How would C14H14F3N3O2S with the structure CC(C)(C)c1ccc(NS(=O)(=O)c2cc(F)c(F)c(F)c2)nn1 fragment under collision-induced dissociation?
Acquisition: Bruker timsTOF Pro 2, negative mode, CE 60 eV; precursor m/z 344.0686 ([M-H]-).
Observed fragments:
m/z (Th) = 106.066 111.005 131.012 134.072 135.080 147.007 150.104 194.973
int = 0.09 0.27 0.73 0.08 0.21 0.07 1.00 0.05
ion = [C7H8N-] [C6HF2-] [C6H2F3-] [C7H8N3-] - - [C8H12N3-] [C6H2F3O2S-]
Ion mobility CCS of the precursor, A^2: 175.7
